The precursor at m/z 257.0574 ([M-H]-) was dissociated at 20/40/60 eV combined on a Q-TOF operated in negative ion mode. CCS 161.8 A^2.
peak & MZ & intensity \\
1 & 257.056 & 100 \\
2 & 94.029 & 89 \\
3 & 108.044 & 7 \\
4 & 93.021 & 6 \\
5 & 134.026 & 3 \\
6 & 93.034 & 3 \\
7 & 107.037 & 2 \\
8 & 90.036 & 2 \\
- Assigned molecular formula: C13H10N2O4
- Structural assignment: O=C(Nc1ccc2c(c1)OCO2)c1ccc(=O)[nH]c1
